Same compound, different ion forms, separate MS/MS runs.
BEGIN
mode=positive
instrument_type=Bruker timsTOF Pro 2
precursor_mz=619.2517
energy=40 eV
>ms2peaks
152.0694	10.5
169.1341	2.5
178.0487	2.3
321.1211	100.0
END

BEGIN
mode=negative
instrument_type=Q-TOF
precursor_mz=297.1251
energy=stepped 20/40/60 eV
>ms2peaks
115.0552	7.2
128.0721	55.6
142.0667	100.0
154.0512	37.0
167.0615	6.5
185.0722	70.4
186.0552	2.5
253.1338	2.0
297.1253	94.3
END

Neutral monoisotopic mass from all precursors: 298.1312 from 619.2517 as [2M+Na]+; 298.1324 from 297.1251 as [M-H]-.
1. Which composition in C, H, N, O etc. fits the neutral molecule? C17H18N2O3
2. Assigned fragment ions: from the [M-H]- precursor, 185.0722 C11H9N2O-; 167.0615 C11H7N2-; 154.0512 C7H8NO3-; 142.0667 C10H8N-; 128.0721 C6H10NO2-
3. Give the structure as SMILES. O=C(NC1CCCC1C(=O)O)c1ccc(-c2ccccc2)[nH]1
